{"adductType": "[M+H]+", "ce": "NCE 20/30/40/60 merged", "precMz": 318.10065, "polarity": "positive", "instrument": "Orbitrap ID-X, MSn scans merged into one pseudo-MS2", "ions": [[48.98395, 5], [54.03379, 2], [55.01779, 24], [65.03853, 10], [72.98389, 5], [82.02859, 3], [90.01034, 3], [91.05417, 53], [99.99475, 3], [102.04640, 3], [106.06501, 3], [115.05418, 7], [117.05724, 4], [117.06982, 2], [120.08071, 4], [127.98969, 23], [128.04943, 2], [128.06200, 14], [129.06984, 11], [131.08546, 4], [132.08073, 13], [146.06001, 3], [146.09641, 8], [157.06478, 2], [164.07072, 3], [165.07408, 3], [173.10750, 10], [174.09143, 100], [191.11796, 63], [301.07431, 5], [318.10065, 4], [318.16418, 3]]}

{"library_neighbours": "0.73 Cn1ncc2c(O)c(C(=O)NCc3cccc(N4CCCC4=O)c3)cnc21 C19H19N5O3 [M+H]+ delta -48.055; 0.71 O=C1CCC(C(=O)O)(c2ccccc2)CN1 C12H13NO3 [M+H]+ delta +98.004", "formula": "C16H16ClN3O2", "fragments": "191.11796 C11H15N2O+, 174.09143 C11H12NO+, 127.98969 C5H3ClNO+, 91.05417 C7H7+, 55.01779 C3H3O+", "diagnostic_ions": "91.05417 = benzyl/tropylium", "rdbe": "10", "smiles": "N1C(=O)CCC(NC(=O)c2cc(Cl)c[nH]2)C1c1ccccc1"}
